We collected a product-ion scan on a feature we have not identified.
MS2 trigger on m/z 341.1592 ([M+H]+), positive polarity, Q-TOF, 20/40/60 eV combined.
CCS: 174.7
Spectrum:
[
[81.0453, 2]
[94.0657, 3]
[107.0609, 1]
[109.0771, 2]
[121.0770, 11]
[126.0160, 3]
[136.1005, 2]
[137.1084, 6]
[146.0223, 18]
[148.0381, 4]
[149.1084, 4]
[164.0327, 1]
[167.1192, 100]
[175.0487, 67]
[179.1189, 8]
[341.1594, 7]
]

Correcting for [M+H]+, the parent compound comes out at 341.1592 - 1.0073 = 340.1519 Da.
49 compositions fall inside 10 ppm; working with C16H19F3N4O (+2.4 ppm; RDBE 8).
Fragment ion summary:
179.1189 C10H15N2O+, loss of C6H5F3N2
175.0487 C7H6F3N2+, loss of C9H14N2O
167.1192 C9H15N2O+, loss of C7H5F3N2
148.0381 C6H5F3N+, loss of C10H15N3O
146.0223 C6H3F3N+, loss of C10H17N3O
Cleaved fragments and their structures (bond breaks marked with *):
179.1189 *CC1CCOC1c1ccnn1CC
175.0487 *CNc1cc(C(F)(F)F)ccn1
167.1192 *C1CCOC1c1ccnn1CC
148.0381 *c1cc(C(F)(F)F)ccn1
Correct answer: CCn1nccc1C1OCCC1CNc1cc(C(F)(F)F)ccn1 with formula C16H19F3N4O
